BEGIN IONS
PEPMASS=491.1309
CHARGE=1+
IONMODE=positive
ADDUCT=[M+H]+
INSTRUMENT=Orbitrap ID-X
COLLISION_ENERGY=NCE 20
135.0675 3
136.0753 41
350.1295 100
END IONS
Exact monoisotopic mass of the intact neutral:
490.1232
Candidate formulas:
C23H26N2O6S2 (+0.8 ppm), C17H29Cl2F5N2O2S (-2.2 ppm), C24H19FN6O3S (+2.6 ppm), C19H26Cl2FN6O2P (+4.1 ppm); 238 CHNOPSFCl formulas within 5 ppm
Provide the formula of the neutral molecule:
C23H26N2O6S2
Which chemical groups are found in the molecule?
alcohol; methoxy; aniline nitrogen; sulfonamide; benzene ring
Structure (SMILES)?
COc1ccccc1N(CC(O)CN(c1ccccc1)S(C)(=O)=O)S(=O)(=O)c1ccccc1
